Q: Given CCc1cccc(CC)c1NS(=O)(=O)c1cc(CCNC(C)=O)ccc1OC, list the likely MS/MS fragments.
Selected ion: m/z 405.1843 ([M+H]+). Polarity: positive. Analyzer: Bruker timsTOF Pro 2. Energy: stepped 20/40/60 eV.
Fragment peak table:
intense [over 30%]: 134.0971 [C9H12N+] / 149.1208 [C10H15N+]. moderate [5 to 30%]: 119.0736 [C8H9N+] / 120.0815 [C8H10N+] / 346.1488 [C19H24NO3S+] / 363.1751 [C19H27N2O3S+] / 405.1859 [C21H29N2O4S+]. faint [up to 5%]: 148.1131 [C10H14N+] / 164.1075 [C10H14NO+] / 165.1145 [C10H15NO+] / 212.0748 [C10H14NO2S+] / 282.1856.
Collision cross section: 188.5
